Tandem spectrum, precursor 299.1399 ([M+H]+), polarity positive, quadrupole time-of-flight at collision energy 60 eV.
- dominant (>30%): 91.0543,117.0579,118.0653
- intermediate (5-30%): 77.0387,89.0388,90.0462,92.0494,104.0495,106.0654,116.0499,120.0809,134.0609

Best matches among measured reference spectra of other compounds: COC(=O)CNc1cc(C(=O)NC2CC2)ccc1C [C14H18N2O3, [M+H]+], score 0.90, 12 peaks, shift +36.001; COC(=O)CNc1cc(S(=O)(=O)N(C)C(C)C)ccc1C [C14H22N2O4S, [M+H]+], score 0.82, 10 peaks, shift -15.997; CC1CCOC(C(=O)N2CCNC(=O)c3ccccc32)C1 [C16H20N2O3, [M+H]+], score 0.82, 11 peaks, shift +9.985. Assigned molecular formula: C17H18N2O3. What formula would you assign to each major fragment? 120.0809 C8H10N+; 118.0653 C8H8N+; 117.0579 C8H7N+; 91.0543 C7H7+; 77.0387 C6H5+. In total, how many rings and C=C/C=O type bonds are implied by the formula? 10. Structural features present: ester, amide, methoxy, aniline nitrogen, benzene ring. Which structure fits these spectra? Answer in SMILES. COC(=O)CNc1cc(C(=O)Nc2ccccc2)ccc1C. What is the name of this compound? methyl 2-{[2-methyl-5-(phenylcarbamoyl)phenyl]amino}acetate.
